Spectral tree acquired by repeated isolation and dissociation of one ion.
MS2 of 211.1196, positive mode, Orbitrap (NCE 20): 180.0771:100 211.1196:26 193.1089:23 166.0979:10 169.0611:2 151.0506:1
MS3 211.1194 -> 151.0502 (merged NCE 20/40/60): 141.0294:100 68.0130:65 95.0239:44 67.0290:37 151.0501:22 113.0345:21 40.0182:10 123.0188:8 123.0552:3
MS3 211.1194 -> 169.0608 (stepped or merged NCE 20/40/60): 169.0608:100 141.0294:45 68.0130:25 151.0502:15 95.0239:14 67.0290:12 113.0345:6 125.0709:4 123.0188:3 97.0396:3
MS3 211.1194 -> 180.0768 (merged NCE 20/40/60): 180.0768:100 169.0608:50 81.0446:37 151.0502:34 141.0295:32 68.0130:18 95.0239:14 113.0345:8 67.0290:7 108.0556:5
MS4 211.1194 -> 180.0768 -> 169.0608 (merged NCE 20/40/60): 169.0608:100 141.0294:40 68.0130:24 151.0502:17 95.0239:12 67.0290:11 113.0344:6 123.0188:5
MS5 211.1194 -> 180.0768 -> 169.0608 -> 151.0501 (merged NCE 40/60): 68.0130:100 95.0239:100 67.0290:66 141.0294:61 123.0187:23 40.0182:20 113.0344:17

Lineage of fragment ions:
C9H15N4O2+ -(C2H8N2)-> C7H7N2O2+
C9H15N4O2+ -(CH5N)-> C8H10N3O2+
1. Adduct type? [M+H]+
2. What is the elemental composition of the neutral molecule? C9H14N4O2
3. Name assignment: Etimizol
4. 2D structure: CCn1cnc(C(=O)NC)c1C(=O)NC
